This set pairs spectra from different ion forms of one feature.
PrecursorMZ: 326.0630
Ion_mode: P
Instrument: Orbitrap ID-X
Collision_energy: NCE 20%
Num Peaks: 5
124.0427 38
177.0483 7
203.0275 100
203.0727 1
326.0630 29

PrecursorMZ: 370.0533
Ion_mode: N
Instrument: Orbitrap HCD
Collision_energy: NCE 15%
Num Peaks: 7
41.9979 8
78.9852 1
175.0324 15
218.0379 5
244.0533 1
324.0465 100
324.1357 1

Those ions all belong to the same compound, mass 325.0557 from 326.0630 as [M+H]+; 325.0551 from 370.0533 as [M+HCOO]-.
Formula	C13H15N3O3S2
Fragments	from the [M+H]+ precursor, 203.0275 C10H7N2OS+; 177.0483 C9H9N2S+; 124.0427 C3H10NO2S+
Name	3-(2-methanesulfonylethyl)-1-(3-phenyl-1,2-thiazol-5-yl)urea
Smiles	CS(=O)(=O)CCNC(=O)Nc1cc(-c2ccccc2)ns1
